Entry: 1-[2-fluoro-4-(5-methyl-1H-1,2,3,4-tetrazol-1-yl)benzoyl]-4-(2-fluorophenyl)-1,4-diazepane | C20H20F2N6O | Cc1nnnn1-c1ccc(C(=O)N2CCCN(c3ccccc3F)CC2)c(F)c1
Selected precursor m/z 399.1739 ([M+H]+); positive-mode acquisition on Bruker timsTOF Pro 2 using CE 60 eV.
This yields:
177.047;100(C9H6FN2O+) 108.025;84(C6H3FN+) 149.052;53 122.040;10(C7H5FN+) 81.014;2
CCS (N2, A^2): 197.6
